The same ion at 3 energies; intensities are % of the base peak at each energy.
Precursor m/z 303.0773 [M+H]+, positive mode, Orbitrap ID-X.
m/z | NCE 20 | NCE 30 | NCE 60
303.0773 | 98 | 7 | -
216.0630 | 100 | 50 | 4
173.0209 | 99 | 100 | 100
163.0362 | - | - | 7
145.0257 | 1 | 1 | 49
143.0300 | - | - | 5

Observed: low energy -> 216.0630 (C10H9F3NO+) base peak; high energy -> 173.0209 (C8H4F3O+) base peak.
1. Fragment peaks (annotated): 216.0630 C10H9F3NO+, 173.0209 C8H4F3O+, 145.0257 C7H4F3+
2. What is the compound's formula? C13H13F3N2OS
3. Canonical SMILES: CCSC1=NCCN1C(=O)c1ccc(C(F)(F)F)cc1
